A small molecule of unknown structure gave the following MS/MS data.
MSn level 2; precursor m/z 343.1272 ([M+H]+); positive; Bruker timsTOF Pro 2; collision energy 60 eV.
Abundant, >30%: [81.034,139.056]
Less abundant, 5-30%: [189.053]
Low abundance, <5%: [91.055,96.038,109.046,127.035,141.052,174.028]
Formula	C16H17F3N2O3
Name	3-[(furan-2-yl)methyl]-3-methyl-1-[2,2,2-trifluoro-1-(4-methoxyphenyl)ethyl]urea
Smiles	COc1ccc(C(NC(=O)N(C)Cc2ccco2)C(F)(F)F)cc1
